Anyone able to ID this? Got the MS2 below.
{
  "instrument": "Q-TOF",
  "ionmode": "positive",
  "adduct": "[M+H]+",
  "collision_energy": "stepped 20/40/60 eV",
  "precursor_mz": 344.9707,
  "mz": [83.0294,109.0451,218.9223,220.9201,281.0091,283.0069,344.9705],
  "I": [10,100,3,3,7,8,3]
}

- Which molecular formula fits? C12H10BrFN2O2S
- Write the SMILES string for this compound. O=S(=O)(Cc1cccc(F)c1)Nc1ncccc1Br
- What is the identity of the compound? N-(3-bromopyridin-2-yl)-1-(3-fluorophenyl)methanesulfonamide
